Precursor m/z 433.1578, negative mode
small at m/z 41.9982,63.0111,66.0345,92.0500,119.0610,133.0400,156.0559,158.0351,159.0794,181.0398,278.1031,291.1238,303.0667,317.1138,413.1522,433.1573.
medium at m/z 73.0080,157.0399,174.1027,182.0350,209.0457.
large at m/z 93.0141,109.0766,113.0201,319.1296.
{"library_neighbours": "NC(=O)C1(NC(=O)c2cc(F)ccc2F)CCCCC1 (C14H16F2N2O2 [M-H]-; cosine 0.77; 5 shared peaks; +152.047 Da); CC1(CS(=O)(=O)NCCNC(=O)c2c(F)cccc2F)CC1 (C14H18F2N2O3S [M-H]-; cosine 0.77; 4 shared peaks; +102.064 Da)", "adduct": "[M-H]-", "formula": "C23H20F2N6O", "fragments": "113.0201 C6H3F2-; 109.0766 C6H9N2-; 93.0141 C6H2F-", "smiles": "Cc1nn(-c2ccc(Nc3ccc(NC(=O)c4c(F)cccc4F)cc3)nn2)c(C)c1C", "instrument": "Orbitrap ID-X, MSn scans merged into one pseudo-MS2", "collision_energy": "stepped or merged NCE 20/30/40/60"}
